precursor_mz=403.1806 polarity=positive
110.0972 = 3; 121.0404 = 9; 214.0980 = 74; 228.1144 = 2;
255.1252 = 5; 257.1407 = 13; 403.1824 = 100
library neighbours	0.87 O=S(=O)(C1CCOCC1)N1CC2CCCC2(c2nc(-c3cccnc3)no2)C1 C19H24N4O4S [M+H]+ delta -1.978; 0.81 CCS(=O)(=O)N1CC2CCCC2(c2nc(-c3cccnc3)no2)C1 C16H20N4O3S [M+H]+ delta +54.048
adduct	[M+H]+
candidate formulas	C20H26N4O3S (+1.9 ppm), C17H36Cl2N2S2 (+9.0 ppm), C15H24ClFN8O2 (+9.6 ppm), C21H29ClF2O3 (-10.0 ppm); 120 CHNOPSFCl formulas within 10 ppm
formula	C20H26N4O3S
groups	sulfonamide; pyridine; pyrrolidine
smiles	O=S(=O)(CC1CCCC1)N1CC2CCCC2(c2nc(-c3cccnc3)no2)C1
instrument	Bruker timsTOF Pro 2
collision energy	stepped 20/40/60 eV
ccs	198.9
